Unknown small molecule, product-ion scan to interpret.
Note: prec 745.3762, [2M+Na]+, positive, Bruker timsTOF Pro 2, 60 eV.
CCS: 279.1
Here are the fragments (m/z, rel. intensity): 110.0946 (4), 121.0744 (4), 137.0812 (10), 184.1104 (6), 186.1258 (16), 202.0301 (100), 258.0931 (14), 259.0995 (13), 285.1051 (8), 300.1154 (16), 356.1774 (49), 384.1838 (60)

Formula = C18H27N5OS
Smiles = CC(C)Cn1nnnc1SCC(=O)N(Cc1ccccc1)C(C)(C)C
